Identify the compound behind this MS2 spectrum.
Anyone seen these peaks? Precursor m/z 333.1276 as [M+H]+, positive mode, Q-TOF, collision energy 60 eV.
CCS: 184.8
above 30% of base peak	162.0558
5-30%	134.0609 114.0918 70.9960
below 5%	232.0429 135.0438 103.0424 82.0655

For [M+H]+ the neutral molecule weighs 333.1276 - 1.0073 = 332.1203.
Formula: C17H20N2O3S, +2.6 ppm, RDBE 9 (one of 75 candidates at 10 ppm).
What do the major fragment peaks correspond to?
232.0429 C12H10NO2S+, loss of C5H11NO
114.0918 C6H12NO+, loss of C11H9NO2S
Bond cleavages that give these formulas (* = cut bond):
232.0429 *Cc1csc(-c2ccc(C(=O)OC)cc2)n1
114.0918 *CN1CCC(O)CC1
Answer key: methyl 4-{4-[(4-hydroxypiperidin-1-yl)methyl]-1,3-thiazol-2-yl}benzoate (C17H20N2O3S); SMILES COC(=O)c1ccc(-c2nc(CN3CCC(O)CC3)cs2)cc1
